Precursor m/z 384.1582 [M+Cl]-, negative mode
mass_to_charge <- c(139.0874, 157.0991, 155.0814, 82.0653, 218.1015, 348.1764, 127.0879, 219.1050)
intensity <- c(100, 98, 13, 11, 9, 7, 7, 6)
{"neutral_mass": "349.1903", "formula": "C20H23N5O", "groups": "amide; benzene ring; imidazole; pyrazole", "smiles": "Cn1cncc1CCC(=O)Nc1ccnn1C1CCCc2ccccc21", "instrument": "Bruker timsTOF Pro 2", "collision_energy": "40 eV", "ccs": "199.2"}
